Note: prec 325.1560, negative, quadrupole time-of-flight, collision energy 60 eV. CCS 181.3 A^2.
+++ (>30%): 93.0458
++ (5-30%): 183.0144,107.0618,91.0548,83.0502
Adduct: [M-H]-
Candidate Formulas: C19H22N2O3 (+0.7 ppm), C17H24F2N2S (+1.4 ppm), C14H23ClN6O (+3.3 ppm); 41 CHNOPSFCl formulas within 10 ppm
Formula: C19H22N2O3
Smiles: O=C(O)c1cccc(N2CCCC(CO)(Cc3ccccc3)C2)n1
